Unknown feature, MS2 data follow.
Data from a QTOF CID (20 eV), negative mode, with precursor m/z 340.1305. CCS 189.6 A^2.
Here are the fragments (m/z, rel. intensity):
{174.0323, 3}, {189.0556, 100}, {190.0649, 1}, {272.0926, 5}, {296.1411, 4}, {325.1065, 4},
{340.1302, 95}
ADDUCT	[M-H]-
NEUTRAL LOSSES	CH3 (a methyl radical) to 325.1065
FORMULA	C18H19N3O4
GROUPS	amide; methoxy; benzene ring; imidazole
SMILES	COc1ccc2c(CC(=O)NCCCn3ccnc3)cc(=O)oc2c1
